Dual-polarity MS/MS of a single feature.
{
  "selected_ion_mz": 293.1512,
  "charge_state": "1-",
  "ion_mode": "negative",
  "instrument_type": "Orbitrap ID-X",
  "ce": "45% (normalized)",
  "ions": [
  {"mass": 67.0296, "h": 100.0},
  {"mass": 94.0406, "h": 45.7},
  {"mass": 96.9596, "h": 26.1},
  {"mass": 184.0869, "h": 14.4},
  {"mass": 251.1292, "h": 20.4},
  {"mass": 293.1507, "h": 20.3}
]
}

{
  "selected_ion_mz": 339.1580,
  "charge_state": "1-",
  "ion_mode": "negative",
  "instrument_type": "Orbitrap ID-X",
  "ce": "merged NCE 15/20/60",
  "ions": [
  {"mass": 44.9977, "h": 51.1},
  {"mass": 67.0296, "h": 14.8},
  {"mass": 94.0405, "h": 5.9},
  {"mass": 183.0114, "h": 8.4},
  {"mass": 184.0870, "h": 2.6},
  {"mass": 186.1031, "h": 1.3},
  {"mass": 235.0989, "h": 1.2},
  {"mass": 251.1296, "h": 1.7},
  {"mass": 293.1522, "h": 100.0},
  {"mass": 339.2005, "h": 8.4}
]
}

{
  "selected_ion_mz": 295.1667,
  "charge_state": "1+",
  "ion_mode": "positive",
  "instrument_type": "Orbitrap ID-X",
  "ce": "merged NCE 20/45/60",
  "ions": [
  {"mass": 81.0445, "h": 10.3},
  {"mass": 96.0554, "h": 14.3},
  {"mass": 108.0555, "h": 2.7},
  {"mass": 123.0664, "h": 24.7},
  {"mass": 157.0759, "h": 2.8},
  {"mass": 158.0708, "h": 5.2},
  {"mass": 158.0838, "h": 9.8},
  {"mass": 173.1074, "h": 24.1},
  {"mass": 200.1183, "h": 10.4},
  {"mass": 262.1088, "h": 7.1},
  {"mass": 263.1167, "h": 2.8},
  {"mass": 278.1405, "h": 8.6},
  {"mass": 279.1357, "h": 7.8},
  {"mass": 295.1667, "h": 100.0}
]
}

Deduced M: 294.1585 from 293.1512 as [M-H]-, 294.1598 from 339.1580 as [M+HCOO]-, 294.1594 from 295.1667 as [M+H]+.
Q: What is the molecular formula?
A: C16H18N6
Q: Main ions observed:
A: from the [M+HCOO]- precursor, 293.1522 C16H17N6-, 94.0405 C4H4N3-
Q: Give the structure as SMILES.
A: CC(C)c1ccc2ncnc(NCc3nccc(N)n3)c2c1
